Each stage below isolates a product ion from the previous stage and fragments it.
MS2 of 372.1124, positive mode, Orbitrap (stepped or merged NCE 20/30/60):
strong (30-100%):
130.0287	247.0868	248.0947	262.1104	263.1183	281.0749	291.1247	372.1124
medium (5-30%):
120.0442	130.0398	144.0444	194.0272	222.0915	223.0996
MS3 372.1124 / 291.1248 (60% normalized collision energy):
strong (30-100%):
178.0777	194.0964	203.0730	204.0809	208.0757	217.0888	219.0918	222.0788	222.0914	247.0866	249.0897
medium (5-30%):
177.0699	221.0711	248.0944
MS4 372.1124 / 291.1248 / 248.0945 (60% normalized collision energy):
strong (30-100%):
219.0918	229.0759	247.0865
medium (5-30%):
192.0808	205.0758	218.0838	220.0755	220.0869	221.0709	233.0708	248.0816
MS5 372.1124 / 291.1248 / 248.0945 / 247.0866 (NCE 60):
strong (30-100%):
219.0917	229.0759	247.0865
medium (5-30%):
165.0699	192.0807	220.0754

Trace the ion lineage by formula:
C17H18N5O3S+, minus H3NO2S gives C17H15N4O+, minus CH3N2 gives C16H12N2O+, minus H gives C16H11N2O+
adduct	[M+H]+
formula	C17H17N5O3S
smiles	Cc1cc(S(N)(=O)=O)cc(NC(=O)c2cccc(-n3ccnn3)c2)c1C
